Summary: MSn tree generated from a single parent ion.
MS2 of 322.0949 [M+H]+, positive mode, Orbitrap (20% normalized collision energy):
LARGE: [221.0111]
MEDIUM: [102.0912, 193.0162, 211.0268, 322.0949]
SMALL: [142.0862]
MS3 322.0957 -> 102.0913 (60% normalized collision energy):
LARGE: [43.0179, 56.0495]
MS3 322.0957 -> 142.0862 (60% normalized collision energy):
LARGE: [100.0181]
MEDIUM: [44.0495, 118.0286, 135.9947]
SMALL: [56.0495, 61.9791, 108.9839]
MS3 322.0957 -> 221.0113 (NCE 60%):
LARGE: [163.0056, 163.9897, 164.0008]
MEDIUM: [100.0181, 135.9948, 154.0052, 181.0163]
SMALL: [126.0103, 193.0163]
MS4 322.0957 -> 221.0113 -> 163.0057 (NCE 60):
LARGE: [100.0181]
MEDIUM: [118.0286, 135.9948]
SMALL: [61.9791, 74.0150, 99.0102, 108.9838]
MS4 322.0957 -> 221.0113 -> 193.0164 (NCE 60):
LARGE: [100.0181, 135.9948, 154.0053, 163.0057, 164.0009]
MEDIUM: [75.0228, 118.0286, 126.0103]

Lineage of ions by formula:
C15H17ClN3O3+ -(C10H5ClN2O2)-> C5H12NO+
C15H17ClN3O3+ -(C8H5ClN2O)-> C7H12NO2+
C15H17ClN3O3+ -(C5H11NO)-> C10H6ClN2O2+ -(C2H2O2)-> C8H4ClN2+
C15H17ClN3O3+ -(C5H11NO)-> C10H6ClN2O2+ -(CO)-> C9H6ClN2O+
{"formula": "C15H16ClN3O3", "smiles": "O=C(Cn1cnc2cc(Cl)ccc2c1=O)NCC1CCCO1"}
